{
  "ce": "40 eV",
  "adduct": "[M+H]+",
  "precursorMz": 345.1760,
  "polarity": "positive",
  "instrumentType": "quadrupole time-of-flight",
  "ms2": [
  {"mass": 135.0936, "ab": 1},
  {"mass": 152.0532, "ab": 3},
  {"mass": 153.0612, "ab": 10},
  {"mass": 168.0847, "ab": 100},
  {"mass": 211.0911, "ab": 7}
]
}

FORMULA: C15H25FN4O2S
PRECURSOR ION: C15H26FN4O2S+
FRAGMENTS: 168.0847 C9H14NS+
GROUPS: amide; urea; thiazole
SMILES: CC(NC(=O)NC(C)c1nc(C(C)(C)C)cs1)C(=O)NCCF
